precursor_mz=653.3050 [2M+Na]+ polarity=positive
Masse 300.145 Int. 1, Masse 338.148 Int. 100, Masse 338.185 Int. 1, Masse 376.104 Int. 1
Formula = C17H21N3O3
Fragments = 338.148 C17H21N3NaO3+
Instrument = Bruker timsTOF Pro 2
Collision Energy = 40 eV
Ccs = 262.5
